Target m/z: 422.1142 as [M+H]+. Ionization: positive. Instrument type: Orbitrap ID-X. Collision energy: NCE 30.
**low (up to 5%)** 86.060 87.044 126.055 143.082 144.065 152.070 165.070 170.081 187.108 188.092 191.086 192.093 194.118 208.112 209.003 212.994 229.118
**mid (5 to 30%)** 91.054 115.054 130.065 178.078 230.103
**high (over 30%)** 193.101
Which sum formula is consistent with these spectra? C20H18F3N3O2S
Deduced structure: Cn1cc(S(=O)(=O)N2Cc3ccccc3C(c3ccccc3)C2)c(C(F)(F)F)n1
